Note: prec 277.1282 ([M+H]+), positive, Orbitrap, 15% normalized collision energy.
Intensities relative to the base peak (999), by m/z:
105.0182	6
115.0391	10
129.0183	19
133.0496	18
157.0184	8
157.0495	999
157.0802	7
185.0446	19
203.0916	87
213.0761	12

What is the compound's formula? C12H20O7. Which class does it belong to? Organic acids and derivatives > Carboxylic acids and derivatives > Tricarboxylic acids and derivatives. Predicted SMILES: C(C(=O)OCC)C(O)(CC(=O)OCC)C(=O)OCC. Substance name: Triethyl.
